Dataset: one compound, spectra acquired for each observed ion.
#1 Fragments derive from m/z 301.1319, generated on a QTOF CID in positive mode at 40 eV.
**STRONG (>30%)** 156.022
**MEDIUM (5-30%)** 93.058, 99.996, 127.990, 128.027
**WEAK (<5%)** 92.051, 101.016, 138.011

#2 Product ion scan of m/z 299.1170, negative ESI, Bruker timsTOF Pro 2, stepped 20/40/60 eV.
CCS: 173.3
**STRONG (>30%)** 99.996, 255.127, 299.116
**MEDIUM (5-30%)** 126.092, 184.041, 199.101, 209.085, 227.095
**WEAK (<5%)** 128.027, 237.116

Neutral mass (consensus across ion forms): 300.1246 from 301.1319 as [M+H]+, 300.1243 from 299.1170 as [M-H]-
{"formula": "C14H21ClN2O3", "fragments": "from the [M-H]- precursor, 255.127 C13H20ClN2O-; 227.095 C11H16ClN2O-; 209.085 C11H14ClN2-; 199.101 C10H16ClN2-; 99.996 C4H3ClN-", "smiles": "CCn1cc(Cl)cc1C(=O)N(CC(=O)O)CC(C)(C)C"}
